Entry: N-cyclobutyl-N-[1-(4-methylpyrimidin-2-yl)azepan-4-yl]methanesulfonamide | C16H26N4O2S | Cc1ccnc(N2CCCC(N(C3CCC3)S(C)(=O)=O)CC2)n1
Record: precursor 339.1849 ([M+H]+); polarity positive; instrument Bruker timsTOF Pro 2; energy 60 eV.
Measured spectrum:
>30%:
136.0874 [C7H10N3+]
5-30%:
80.0499 [C5H6N+] / 93.0459 [C5H5N2+] / 94.0656 [C6H8N+] / 95.0606 [C5H7N2+] / 109.0765 / 110.0719 [C5H8N3+] / 122.0721 [C6H8N3+] / 134.0720 [C7H8N3+] / 148.0876 [C8H10N3+] / 162.1031 [C9H12N3+] / 174.1033 [C10H12N3+]
CCS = 176.1
